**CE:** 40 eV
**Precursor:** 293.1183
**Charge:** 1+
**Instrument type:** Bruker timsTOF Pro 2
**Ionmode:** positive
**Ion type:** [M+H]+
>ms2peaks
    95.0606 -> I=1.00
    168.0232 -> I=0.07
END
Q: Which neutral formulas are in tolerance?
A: C12H16N6OS (+1.3 ppm), C9H17FN6O2S (-2.6 ppm), C9H14F6N4 (-4.3 ppm); 35 CHNOPSFCl formulas within 10 ppm
Q: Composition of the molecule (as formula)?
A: C12H16N6OS
Q: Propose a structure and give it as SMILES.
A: CN(Cc1cnn(C)c1)C(=O)Nc1nnc(C2CC2)s1
